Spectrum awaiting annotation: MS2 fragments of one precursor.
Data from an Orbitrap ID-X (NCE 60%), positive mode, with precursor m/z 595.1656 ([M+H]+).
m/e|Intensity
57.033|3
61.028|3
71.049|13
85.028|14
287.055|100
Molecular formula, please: C27H30O15
Structure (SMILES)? CC1OC(OCC2OC(Oc3c(-c4ccc(O)cc4)oc4cc(O)cc(O)c4c3=O)C(O)C(O)C2O)C(O)C(O)C1O
Identify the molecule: Kaempferol 3-robinobioside
Where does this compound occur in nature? Ginkgo biloba, Camellia sinensis, Prunus avium, among others
